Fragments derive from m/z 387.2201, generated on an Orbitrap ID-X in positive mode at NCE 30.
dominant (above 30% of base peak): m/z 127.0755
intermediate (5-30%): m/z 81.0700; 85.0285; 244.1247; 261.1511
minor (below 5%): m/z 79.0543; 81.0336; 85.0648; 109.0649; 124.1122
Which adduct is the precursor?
[M+H]+
MolecularFormula:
C21H27FN4O2
Candidate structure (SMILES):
N#Cc1cnc(N2CCC(C3(NC(=O)CCC4CCCO4)CC3)CC2)c(F)c1
